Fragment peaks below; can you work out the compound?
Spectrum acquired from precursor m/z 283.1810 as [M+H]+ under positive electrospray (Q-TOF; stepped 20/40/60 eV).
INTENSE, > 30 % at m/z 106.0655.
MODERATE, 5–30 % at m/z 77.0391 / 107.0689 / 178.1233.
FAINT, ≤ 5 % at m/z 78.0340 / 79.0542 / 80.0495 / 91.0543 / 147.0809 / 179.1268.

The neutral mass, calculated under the [M+H]+ assumption, is 283.1810 - 1.0073 = 282.1737 Da.
The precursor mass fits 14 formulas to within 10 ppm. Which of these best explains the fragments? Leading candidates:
C18H22N2O +1.8 ppm, 93%
C15H23FN2O2 -2.2 ppm, 93%
C8H20F2N8O +3.2 ppm, 18%
C11H19FN8 +7.3 ppm, 93%
While C18H22N2O and C11H19FN8 explain an equal share of the peaks, the assignment goes to C18H22N2O (+1.8 ppm, RDBE 9).
Given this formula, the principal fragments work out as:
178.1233 C11H16NO+, loss of C7H7N
147.0809 C10H11O+, loss of C8H12N2
106.0655 C7H8N+, loss of C11H15NO
78.0340 C5H4N+, loss of C13H19NO
77.0391 C6H5+, loss of C12H18N2O; phenyl
Our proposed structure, CCCc1ccc(C(=O)N(C)CCc2ccncc2)cc1, matches the formula C18H22N2O.
